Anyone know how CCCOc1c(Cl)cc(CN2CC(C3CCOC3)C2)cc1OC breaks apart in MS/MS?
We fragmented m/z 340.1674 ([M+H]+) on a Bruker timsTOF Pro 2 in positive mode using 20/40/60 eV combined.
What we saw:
strong (>30%): 171.0216
medium (5-30%): 128.0032 155.9985 213.0681 229.0980 328.1668 340.1675
weak (<5%): 121.0294 186.0923
